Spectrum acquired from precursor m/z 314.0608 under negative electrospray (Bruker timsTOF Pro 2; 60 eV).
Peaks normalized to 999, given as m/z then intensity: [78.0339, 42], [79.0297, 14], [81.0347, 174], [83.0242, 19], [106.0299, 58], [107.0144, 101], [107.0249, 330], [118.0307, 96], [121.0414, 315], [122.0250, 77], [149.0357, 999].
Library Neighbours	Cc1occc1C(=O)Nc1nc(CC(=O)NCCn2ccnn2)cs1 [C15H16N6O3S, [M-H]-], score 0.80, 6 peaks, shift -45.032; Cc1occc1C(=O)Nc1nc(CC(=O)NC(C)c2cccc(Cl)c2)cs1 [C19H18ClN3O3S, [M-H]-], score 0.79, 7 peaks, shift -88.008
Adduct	[M-H]-
Formula	C15H13N3O3S
Smiles	COc1ccc(-c2nsc(NC(=O)c3ccoc3C)n2)cc1
